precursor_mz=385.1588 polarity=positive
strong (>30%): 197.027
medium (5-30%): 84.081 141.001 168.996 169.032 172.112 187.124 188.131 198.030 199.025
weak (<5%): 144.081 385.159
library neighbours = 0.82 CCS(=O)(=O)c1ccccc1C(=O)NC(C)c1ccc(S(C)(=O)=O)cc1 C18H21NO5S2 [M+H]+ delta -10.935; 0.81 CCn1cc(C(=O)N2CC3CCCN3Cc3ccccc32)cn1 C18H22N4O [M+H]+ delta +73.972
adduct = [M+H]+
candidate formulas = C11H25N6O7P (-1.8 ppm), C21H24N2O3S (+2.0 ppm), C15H25N6O2PS (+4.7 ppm), C12H23F2N6O4P (+7.5 ppm), C26H24OS (-8.5 ppm); 112 CHNOPSFCl formulas within 10 ppm
formula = C21H24N2O3S
rdbe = 11
name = 9-[3-(ethanesulfonyl)benzoyl]-3,9-diazatricyclo[8.4.0.0,3,7]tetradeca-1(14),10,12-triene
smiles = CCS(=O)(=O)c1cccc(C(=O)N2CC3CCCN3Cc3ccccc32)c1
instrument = Bruker timsTOF Pro 2
collision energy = 40 eV
ccs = 190.7
